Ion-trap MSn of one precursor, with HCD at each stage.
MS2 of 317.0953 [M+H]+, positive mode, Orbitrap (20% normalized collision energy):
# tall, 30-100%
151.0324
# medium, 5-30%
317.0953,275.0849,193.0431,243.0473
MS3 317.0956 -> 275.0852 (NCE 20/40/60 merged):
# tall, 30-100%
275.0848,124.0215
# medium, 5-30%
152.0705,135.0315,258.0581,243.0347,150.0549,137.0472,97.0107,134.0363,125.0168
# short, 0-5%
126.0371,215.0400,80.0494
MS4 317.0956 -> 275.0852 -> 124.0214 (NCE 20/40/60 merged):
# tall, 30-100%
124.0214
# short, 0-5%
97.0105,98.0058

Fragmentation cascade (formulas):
C16H17N2O3S+ -(C2H2O)-> C14H15N2O2S+ -(C8H9NO2)-> C6H6NS+
What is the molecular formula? C16H16N2O3S
Putative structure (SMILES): COc1ccc(C2CC(c3ccsc3)=NN2C(C)=O)cc1O
